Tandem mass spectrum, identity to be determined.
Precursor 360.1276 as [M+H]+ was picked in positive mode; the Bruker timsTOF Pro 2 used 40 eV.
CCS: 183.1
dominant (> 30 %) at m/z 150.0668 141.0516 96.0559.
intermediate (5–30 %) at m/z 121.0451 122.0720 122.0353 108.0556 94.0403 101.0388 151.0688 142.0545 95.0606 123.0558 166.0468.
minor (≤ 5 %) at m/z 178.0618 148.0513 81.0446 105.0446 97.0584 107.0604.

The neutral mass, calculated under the [M+H]+ assumption, is 360.1276 - 1.0073 = 359.1203 Da.
Mass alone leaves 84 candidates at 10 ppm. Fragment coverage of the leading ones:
C14H16F3N5O3 -0.6 ppm, 100%
C15H20F2N3O3P -2.0 ppm, 100%
C16H20ClF2N3O2 -2.5 ppm, 100%
C17H15F2N5O2 +2.6 ppm, 100%
Coverage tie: C17H15F2N5O2 and C14H16F3N5O3. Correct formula C17H15F2N5O2, mass error +2.6 ppm, RDBE 12.
Reading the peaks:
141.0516 C8H7F2+, loss of C9H9N5O2
122.0353 C5H4N3O+, loss of C12H12F2N2O
121.0451 C8H6F+, loss of C9H10FN5O2
108.0556 C5H6N3+, loss of C12H10F2N2O2
96.0559 C4H6N3+, loss of C13H10F2N2O2
Fragment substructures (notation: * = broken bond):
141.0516 *C(C)c1c(F)cccc1F
96.0559 *CN(*)c1cn[nH]c1
Answer: 4-{3-[1-(2,6-difluorophenyl)ethyl]-1,2,4-oxadiazol-5-yl}-1-(1H-pyrazol-4-yl)pyrrolidin-2-one; C17H15F2N5O2; C1(=O)CC(c2nc(C(C)c3c(F)cccc3F)no2)CN1c1cn[nH]c1
